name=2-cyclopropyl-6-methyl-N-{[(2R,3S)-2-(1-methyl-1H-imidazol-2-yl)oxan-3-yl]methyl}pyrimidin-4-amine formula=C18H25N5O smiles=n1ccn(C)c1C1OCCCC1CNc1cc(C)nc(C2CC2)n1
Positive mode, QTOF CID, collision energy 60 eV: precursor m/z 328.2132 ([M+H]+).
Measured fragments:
[83.060:52] = C4H7N2+;
[95.060:43] = C5H7N2+;
[96.068:23] = C5H8N2+;
[97.065:24] = C6H9O+;
[107.061:32] = C6H7N2+;
[111.056:86] = C5H7N2O+;
[120.068:20] = C7H8N2+;
[121.076:42] = C7H9N2+;
[122.083:38] = C7H10N2+;
[123.091:19] = C7H11N2+;
[133.076:100] = C8H9N2+;
[149.108:25] = C9H13N2+;
[162.103:95] = C9H12N3+;
[167.118:38] = C9H15N2O+;
[179.118:64] = C10H15N2O+
CCS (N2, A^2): 184.1
